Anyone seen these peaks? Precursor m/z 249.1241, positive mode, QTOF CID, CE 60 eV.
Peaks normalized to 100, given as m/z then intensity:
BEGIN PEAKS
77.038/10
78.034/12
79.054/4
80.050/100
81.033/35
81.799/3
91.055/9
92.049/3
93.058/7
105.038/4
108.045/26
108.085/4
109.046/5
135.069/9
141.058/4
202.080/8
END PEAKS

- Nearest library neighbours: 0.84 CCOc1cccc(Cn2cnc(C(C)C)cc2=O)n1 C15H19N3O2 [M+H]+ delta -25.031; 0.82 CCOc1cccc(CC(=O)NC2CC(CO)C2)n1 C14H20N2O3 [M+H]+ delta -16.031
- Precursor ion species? [M+H]+
- Uncharged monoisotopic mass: 248.1161
- Formula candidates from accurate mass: C13H16N2O3 (+2.9 ppm), C8H17ClN6O (+6.4 ppm), C11H13FN6 (-7.0 ppm), C8H16F4N2O2 (+8.2 ppm); 10 CHNOPSFCl formulas within 10 ppm
- Which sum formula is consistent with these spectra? C13H16N2O3
- Formula, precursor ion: C13H17N2O3+
- Annotated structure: O=C(c1ocnc1C1CC1)N1CCOCC12CC2
- Name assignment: 4-(4-cyclopropyl-1,3-oxazole-5-carbonyl)-7-oxa-4-azaspiro[2.5]octane
